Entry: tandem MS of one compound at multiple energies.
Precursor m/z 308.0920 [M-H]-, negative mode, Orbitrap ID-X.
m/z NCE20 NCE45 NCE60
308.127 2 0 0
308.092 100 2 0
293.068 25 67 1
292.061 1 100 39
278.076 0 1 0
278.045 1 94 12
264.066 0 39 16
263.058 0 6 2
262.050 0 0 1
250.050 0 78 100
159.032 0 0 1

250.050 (C15H8NO3-) becomes the base peak at high energy, while 308.092 (C18H14NO4-) holds that role at low energy.
formula	C18H15NO4
smiles	COc1cc2[nH]cc(C(=O)c3ccccc3)c(=O)c2cc1OC
